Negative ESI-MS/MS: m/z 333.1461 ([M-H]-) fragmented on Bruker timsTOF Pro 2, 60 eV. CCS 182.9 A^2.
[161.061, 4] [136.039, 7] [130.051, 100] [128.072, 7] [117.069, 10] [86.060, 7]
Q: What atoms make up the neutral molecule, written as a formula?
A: C17H22N2O5
Q: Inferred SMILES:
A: CC(=O)NC(CC(=O)N1CCOCC1C(=O)O)c1ccc(C)cc1
